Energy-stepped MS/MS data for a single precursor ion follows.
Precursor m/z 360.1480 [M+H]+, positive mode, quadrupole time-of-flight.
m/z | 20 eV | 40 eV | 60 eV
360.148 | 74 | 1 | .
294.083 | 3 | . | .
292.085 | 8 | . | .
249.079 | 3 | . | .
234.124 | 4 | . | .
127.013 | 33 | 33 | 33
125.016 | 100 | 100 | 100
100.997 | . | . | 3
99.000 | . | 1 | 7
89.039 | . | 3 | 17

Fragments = 125.016 C7H6Cl+, 89.039 C7H5+
Formula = C19H22ClN3O2
Smiles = CCn1nc(C(=O)N(Cc2ccccc2Cl)C2CCCC2)ccc1=O
